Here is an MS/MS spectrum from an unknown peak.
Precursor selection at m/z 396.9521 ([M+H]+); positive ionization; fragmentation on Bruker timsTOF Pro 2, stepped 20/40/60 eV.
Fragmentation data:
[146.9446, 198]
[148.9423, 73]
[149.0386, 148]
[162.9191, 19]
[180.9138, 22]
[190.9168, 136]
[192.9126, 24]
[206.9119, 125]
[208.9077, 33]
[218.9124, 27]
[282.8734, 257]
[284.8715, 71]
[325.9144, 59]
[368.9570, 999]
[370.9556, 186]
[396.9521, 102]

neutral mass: 395.9449
precursor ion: C11H14BrN2O5S2+
fragments: 368.9570 C10H14BrN2O4S2+; 282.8734 C6H4BrO4S2+; 149.0386 C4H9N2O2S+
neutral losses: CO (carbon monoxide) to 368.9570
formula: C11H13BrN2O5S2
rdbe: 6
groups: ester; lactam; methoxy; sulfonamide; piperazine; thiophene; aryl bromide
smiles: COC(=O)c1cc(Br)c(S(=O)(=O)N2CCNC(=O)C2C)s1
